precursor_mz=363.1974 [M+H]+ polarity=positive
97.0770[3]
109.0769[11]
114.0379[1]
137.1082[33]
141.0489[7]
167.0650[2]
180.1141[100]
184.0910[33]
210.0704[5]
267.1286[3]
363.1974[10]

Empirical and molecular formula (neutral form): C17H26N6OS. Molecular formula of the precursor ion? C17H27N6OS+. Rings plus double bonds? 8. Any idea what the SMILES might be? Cc1csc(N2CCN(C(=O)NCCCn3nc(C)cc3C)CC2)n1. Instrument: Bruker timsTOF Pro 2. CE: 20/40/60 eV combined. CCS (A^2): 191.6.
